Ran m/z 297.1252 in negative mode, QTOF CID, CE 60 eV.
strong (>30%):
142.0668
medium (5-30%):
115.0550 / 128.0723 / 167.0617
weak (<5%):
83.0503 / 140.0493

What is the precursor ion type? [M-H]-
Which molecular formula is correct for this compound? C17H18N2O3
Structure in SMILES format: C1(NC(=O)c2ccc(-c3ccccc3)[nH]2)CCCC1C(=O)O
